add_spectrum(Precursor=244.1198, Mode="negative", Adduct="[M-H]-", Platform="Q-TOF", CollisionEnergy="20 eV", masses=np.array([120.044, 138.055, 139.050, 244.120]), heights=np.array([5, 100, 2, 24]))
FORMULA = C12H15N5O
FRAGMENTS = 138.055 C5H6N4O-
SMILES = Cc1ccc(CNc2[nH]nc(C)c2C(N)=O)nc1
NAME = 3-methyl-5-{[(5-methylpyridin-2-yl)methyl]amino}-1H-pyrazole-4-carboxamide
